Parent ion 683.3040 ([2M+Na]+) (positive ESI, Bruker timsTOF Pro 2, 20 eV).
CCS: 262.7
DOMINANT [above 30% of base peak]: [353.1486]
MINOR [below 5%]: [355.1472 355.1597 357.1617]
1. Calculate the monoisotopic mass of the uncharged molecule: 330.1580
2. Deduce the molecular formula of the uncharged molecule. C18H22N2O4
3. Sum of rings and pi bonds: 9
